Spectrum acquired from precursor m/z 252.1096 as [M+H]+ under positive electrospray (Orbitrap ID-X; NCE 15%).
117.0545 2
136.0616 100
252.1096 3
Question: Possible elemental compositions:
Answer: C10H13N5O3 (+1.9 ppm), C7H14FN5O4 (-2.6 ppm), C8H15F2N5S (+2.8 ppm), C10H21NO2S2 (+3.8 ppm), C8H18N3O4P (-4.7 ppm)
Question: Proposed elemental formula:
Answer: C10H13N5O3
